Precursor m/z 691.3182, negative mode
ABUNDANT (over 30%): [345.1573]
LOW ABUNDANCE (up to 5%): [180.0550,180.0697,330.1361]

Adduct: [2M-H]-
Formula: C17H22N4O4
Smiles: COc1ccc(C(=O)N(C)CC2OCCC2c2ncn[nH]2)cc1OC
Instrument: Bruker timsTOF Pro 2
Collision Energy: 40 eV
